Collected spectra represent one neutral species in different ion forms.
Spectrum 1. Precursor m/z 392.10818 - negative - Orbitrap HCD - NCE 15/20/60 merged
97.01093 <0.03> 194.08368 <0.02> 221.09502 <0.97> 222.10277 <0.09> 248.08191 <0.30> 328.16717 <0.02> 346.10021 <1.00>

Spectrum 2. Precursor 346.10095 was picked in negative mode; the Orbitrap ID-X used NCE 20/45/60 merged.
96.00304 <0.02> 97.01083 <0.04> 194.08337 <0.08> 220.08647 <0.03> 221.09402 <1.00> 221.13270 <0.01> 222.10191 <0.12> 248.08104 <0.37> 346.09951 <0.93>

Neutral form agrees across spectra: 347.1100 from 392.10818 as [M+HCOO]-, 347.1082 from 346.10095 as [M-H]-.
formula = C20H17N3OS
fragments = from the [M-H]- precursor, 248.08104 C15H10N3O-; 222.10191 C14H12N3-; 221.09402 C14H11N3-; 194.08337 C13H10N2-; 97.01083 C5H5S-
smiles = Cc1ccc2nc(-c3ccc(NC(=O)Cc4cccs4)cc3)[nH]c2c1
name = N-[4-(5-methyl-1H-benzimidazol-2-yl)phenyl]-2-(2-thienyl)acetamide
